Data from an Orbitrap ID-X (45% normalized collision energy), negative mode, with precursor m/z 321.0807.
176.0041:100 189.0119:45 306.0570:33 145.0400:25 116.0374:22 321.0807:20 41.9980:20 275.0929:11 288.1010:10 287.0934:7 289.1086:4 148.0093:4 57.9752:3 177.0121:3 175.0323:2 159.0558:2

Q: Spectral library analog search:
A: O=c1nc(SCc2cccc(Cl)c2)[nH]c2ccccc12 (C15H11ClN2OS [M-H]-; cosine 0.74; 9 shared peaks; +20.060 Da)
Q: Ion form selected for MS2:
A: [M-H]-
Q: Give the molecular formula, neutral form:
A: C17H14N4OS
Q: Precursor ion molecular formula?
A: C17H13N4OS-
Q: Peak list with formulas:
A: 306.0570 C16H10N4OS-, 189.0119 C9H5N2OS-, 176.0041 C8H4N2OS-
Q: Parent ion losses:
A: CH3 (a methyl radical) to 306.0570
Q: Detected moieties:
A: thioether, benzene ring, imidazole, pyrimidine
Q: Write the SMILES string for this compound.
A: c1ccc2nc(CSc3nc(=O)c4ccccc4[nH]3)n(C)c2c1
